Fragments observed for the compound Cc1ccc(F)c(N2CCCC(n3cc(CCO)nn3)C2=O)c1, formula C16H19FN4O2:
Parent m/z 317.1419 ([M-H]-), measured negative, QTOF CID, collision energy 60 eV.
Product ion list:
mz:108.0227 ab:3
mz:109.0451 ab:3
mz:114.0339 ab:5
mz:115.0408 ab:3
mz:118.0663 ab:4
mz:124.0566 ab:44
mz:128.0508 ab:4
mz:129.0568 ab:20
mz:129.0717 ab:4
mz:130.0654 ab:100
mz:148.0559 ab:14
mz:150.0690 ab:6
mz:173.0535 ab:7
mz:223.0881 ab:5
